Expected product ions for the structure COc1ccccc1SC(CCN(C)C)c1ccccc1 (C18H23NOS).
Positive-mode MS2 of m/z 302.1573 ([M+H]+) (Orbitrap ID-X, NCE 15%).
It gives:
high [over 30%]: 58.065 [C3H8N+], 302.158 [C18H24NOS+] | mid [5 to 30%]: 162.127 [C11H16N+], 62.018
